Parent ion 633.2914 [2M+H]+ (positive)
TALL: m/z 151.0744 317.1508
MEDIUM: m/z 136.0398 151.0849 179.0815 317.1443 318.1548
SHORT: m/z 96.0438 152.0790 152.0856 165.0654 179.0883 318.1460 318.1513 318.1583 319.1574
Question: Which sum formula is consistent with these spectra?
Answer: C17H20N2O4
Question: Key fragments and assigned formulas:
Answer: 317.1508 C17H21N2O4+, 179.0815 C9H11N2O2+, 151.0849 C8H11N2O+, 151.0744 C9H11O2+, 136.0398 C7H6NO2+
Question: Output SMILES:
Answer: COc1ccc(CN(C)C(=O)c2ccn(C)c(=O)c2)c(OC)c1
Question: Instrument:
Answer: Bruker timsTOF Pro 2
Question: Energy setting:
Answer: 40 eV
Question: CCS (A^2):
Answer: 238.6
